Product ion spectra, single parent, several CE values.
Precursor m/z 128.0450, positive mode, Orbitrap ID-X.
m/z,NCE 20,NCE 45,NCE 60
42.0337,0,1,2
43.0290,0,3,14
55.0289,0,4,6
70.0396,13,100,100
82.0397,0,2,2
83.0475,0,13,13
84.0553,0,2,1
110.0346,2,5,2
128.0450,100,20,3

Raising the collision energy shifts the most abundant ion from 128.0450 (C4H6N3O2+) to 70.0396 (C2H4N3+).
Q: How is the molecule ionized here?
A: [M+H]+
Q: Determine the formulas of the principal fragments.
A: 83.0475 C3H5N3+; 70.0396 C2H4N3+
Q: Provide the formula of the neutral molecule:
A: C4H5N3O2
Q: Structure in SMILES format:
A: O=C(O)Cn1cnnc1
